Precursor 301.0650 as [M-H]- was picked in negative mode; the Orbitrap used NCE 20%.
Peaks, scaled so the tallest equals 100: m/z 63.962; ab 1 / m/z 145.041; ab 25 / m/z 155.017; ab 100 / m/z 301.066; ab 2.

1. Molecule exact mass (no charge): 302.0725
2. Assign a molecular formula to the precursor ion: C15H13N2O3S-
3. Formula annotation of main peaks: 155.017 C7H7O2S-; 145.041 C8H5N2O-
4. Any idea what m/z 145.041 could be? C8H5N2O-
5. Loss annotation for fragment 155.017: C8H6N2O
6. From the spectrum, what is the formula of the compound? C15H14N2O3S
7. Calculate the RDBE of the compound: 10
8. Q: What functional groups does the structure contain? lactam, aniline nitrogen, sulfonamide, benzene ring
9. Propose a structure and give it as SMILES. c12ccccc1N(S(=O)(=O)c1ccc(C)cc1)C(=O)CN2
